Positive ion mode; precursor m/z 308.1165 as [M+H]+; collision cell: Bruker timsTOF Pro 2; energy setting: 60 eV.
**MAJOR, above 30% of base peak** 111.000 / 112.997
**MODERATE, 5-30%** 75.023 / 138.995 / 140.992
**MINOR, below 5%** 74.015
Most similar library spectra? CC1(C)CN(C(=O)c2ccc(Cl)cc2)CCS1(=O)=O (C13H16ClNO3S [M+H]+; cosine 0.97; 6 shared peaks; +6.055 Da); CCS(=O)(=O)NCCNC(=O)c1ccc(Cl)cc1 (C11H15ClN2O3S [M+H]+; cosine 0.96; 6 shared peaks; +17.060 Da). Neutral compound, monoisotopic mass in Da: 307.1088. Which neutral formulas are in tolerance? C15H18ClN3O2 (+1.5 ppm), C7H16F3N5O5 (-3.7 ppm), C11H11F2N9 (-4.3 ppm), C13H14F5N3 (-5.1 ppm); 41 CHNOPSFCl formulas within 10 ppm. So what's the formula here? C15H18ClN3O2. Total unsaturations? 8. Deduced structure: O=C(NC1CC1)N1CCN(C(=O)c2cccc(Cl)c2)CC1.
